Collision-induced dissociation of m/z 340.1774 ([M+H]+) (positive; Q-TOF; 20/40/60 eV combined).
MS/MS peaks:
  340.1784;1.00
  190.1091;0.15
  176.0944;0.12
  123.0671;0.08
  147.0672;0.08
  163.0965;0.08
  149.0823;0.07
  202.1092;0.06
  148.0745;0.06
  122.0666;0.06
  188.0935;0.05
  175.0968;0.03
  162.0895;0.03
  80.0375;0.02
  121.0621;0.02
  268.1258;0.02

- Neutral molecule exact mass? 339.1695
- Note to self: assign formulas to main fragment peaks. 190.1091 C9H12N5+, 176.0944 C8H10N5+, 147.0672 C7H7N4+
- Can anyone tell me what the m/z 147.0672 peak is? C7H7N4+
- Based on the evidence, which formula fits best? C18H21N5O2
- From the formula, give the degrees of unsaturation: 11
- Anyone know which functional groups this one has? methoxy, aniline nitrogen, benzene ring, morpholine, pyrazole, pyrimidine
- Annotated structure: COc1cccc(C2CN(c3nc(C)nc4c3cnn4C)CCO2)c1
